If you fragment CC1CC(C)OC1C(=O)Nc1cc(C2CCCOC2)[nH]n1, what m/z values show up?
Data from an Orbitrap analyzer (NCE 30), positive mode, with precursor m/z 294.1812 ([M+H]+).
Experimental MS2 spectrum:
168.1130 ... 100 "C8H14N3O+" | 99.0802 ... 87 "C6H11O+" | 294.1818 ... 46 "C15H24N3O3+" | 43.0177 ... 22 "C2H3O+" | 276.1705 ... 10 "C15H22N3O2+"
